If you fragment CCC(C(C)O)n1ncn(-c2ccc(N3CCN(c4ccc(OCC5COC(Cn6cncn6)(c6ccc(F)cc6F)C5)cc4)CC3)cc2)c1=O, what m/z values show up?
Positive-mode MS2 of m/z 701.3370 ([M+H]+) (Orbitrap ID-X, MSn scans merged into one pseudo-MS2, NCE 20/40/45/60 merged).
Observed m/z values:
70.0397/24.4
118.0650/24.2
119.0728/21.0
127.0353/100.0
148.0756/43.8
174.0915/34.1
199.0993/28.4
203.0929/45.3
